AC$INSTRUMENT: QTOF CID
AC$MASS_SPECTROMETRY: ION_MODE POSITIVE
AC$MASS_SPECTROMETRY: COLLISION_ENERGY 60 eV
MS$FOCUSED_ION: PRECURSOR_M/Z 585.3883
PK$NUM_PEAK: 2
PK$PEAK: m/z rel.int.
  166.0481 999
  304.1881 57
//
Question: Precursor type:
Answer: [2M+Na]+
Question: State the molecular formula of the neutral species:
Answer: C16H27NO3
Question: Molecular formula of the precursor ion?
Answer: C32H54N2NaO6+
Question: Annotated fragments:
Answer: 304.1881 C16H27NNaO3+; 166.0481 C6H9NNaO3+
Question: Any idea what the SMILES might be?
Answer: CC1CCC(C(C)C)C(OC(=O)CNC(=O)C2CC2)C1
